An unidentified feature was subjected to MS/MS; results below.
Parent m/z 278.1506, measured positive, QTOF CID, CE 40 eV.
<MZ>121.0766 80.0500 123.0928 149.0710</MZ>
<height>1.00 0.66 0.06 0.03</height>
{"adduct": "[M+H]+", "formula": "C14H19N3O3", "smiles": "Cc1nc(C)c(C(=O)N2CC(C)C(C(=O)O)C2)nc1C"}
